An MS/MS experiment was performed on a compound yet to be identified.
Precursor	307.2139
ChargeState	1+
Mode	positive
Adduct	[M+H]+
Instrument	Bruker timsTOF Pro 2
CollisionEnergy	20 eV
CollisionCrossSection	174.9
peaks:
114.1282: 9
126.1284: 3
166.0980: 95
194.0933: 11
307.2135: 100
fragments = 194.0933 C9H12N3O2+; 166.0980 C8H12N3O+; 114.1282 C7H16N+
formula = C16H26N4O2
groups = amide
smiles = CC(C)CN(C(=O)Cn1nc2n(c1=O)CCCCC2)C1CC1
